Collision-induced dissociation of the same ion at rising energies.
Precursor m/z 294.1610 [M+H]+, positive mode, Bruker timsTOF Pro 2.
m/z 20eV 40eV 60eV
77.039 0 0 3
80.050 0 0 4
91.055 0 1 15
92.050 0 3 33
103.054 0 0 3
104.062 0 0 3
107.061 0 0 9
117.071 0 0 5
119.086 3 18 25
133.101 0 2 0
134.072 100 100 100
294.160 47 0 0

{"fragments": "134.072 C7H8N3+, 119.086 C9H11+, 91.055 C7H7+", "formula": "C18H19N3O", "smiles": "Cc1ccc(CCC(=O)Nc2nc3ccccc3[nH]2)c(C)c1"}
